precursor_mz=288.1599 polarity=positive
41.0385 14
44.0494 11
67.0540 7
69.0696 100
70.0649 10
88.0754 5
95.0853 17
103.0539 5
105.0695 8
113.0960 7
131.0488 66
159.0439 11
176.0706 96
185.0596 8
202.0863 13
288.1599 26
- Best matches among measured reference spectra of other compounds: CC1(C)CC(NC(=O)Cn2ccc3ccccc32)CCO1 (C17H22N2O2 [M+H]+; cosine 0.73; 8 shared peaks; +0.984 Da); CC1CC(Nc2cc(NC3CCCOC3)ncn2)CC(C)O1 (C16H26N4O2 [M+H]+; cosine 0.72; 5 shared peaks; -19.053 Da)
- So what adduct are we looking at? [M+H]+
- Candidate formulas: C8H23FN5O3P (+1.3 ppm), C17H21NO3 (+1.7 ppm), C7H19F2N7O3 (+3.1 ppm); 10 CHNOPSFCl formulas within 5 ppm
- Predicted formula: C17H21NO3
- What's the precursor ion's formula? C17H22NO3+
- Which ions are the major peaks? 176.0706 C10H10NO2+; 131.0488 C9H7O+; 69.0696 C5H9+
- Can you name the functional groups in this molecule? amide; benzene ring; furan
- Tentative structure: CC1CC(NC(=O)Cc2coc3ccccc23)CC(C)O1
- Which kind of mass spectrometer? Orbitrap ID-X
- Collision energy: NCE 20/30/60 merged
